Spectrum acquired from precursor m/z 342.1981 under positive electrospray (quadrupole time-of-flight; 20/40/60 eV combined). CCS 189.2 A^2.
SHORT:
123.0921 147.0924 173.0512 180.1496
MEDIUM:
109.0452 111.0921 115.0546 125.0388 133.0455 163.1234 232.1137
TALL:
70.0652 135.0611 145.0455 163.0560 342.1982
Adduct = [M+H]+
Formula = C20H24FN3O
Smiles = Cc1nn(C)c(C)c1C1CCCN1C(=O)C1CC1c1cccc(F)c1
